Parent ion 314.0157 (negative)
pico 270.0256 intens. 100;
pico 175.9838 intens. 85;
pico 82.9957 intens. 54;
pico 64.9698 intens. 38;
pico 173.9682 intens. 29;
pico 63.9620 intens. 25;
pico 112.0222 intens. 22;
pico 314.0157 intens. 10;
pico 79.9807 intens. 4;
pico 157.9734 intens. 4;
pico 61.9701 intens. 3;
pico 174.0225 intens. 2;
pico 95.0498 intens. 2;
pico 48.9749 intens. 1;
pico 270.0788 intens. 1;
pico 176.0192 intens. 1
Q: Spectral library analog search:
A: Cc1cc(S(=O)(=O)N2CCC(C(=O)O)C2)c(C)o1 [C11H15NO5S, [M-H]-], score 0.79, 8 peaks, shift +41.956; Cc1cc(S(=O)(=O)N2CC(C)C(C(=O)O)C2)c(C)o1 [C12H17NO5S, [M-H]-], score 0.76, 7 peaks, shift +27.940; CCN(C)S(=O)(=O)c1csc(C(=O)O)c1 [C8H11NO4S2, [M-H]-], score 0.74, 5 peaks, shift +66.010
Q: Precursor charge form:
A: [M-H]-
Q: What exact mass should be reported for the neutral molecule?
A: 315.0235
Q: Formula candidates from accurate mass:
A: C13H3F6N3 (-0.4 ppm), C14H10N3O2PS (-0.5 ppm), C12H13NO5S2 (-1.7 ppm), C8HF4N9O (-3.3 ppm); 33 CHNOPSFCl formulas within 5 ppm
Q: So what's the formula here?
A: C12H13NO5S2
Q: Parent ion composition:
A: C12H12NO5S2-
Q: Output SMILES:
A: Cc1oc(C)c(S(=O)(=O)NCc2ccsc2)c1C(=O)O
Q: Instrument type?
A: Orbitrap ID-X
Q: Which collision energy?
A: stepped or merged NCE 20/30/60
